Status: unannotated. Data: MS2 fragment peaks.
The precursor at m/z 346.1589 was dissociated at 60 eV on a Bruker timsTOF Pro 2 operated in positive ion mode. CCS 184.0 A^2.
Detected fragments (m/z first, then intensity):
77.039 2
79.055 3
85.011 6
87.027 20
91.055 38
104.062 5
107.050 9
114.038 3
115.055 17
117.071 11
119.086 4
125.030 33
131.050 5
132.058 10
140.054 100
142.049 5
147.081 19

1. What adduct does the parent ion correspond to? [M+H]+
2. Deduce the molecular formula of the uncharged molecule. C18H23N3O2S
3. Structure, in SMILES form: CCc1cnc(C(C)NC(=O)NC2CCc3c(OC)cccc32)s1
